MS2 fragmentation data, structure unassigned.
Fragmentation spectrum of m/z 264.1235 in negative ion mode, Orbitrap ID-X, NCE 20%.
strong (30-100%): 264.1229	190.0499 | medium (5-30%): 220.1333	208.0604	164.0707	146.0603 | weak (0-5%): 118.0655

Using [M-H]-, the arithmetic 264.1235 + 1.0073 gives 265.1308 Da for M.
With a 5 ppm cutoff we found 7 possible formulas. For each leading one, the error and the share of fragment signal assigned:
C8H20N5O3P +1.5 ppm, 86%
C12H21F2NOS -1.6 ppm, 72%
C14H19NO4 -2.4 ppm, 100%
C7H16FN7O3 +3.4 ppm, 88%
Formula C14H19NO4 matches the most product ion signal (-2.4 ppm, 6 rings plus double bonds).
Can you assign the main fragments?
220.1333 C13H18NO2-, loss of carbon dioxide (CO2)
208.0604 C10H10NO4-, loss of butene (C4H8)
190.0499 C10H8NO3-, loss of C4H10O
164.0707 C9H10NO2-, loss of a Boc group, as isobutene + CO2 (C5H8O2)
146.0603 C9H8NO-, loss of C5H10O3
Matched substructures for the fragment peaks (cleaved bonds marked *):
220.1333 *c1cccc(C(C)NC(=O)OC(C)(C)C)c1
208.0604 *OC(=O)NC(C)c1cccc(C(=O)O)c1
190.0499 *C(=O)NC(C)c1cccc(C(=O)O)c1
164.0707 *NC(C)c1cccc(C(=O)O)c1
The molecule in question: (S)-3-(1-TERT-BUTOXYCARBONYLAMINO-ETHYL)-BENZOIC ACID (C14H19NO4), SMILES CC(NC(=O)OC(C)(C)C)c1cccc(C(=O)O)c1.
Any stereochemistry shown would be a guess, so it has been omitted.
